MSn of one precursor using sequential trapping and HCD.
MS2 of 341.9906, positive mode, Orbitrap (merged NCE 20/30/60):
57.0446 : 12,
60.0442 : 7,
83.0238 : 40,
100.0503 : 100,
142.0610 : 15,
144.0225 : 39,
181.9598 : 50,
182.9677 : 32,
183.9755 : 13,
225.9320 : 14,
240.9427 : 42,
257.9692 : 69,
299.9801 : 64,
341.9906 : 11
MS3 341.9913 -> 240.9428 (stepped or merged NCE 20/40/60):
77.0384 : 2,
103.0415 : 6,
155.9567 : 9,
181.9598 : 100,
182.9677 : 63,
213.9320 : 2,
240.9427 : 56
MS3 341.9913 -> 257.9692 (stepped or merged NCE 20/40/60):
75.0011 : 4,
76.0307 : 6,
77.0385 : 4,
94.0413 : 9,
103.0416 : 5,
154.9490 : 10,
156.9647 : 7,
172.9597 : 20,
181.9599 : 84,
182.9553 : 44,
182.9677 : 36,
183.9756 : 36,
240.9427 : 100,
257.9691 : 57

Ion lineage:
C12H13BrN3O2S+ -(C4H7NO2)-> C8H6BrN2S+
C12H13BrN3O2S+ -(C4H4O2)-> C8H9BrN3S+
adduct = [M+H]+
formula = C12H12BrN3O2S
smiles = CC(=O)NC1=NN(C(C)=O)C(c2ccc(Br)cc2)S1
name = N-[4-acetyl-5-(4-bromophenyl)-4,5-dihydro-1,3,4-thiadiazol-2-yl]acetamide
